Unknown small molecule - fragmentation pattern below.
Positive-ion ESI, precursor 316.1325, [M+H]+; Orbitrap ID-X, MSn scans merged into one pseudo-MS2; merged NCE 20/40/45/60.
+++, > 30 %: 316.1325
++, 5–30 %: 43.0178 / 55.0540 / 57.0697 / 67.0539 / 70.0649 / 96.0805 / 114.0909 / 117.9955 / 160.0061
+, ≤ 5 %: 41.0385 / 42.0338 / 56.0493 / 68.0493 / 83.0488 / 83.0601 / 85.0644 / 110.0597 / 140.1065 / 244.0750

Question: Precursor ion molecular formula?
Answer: C13H22N3O4S+
Question: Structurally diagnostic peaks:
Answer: 57.0697 = butyl cation
Question: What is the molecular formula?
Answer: C13H21N3O4S
Question: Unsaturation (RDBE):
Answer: 5
Question: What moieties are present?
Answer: tertiary amine; sulfonamide
Question: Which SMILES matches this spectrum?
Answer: Cc1noc(C)c1S(=O)(=O)NC1CN(C2CCOCC2)C1
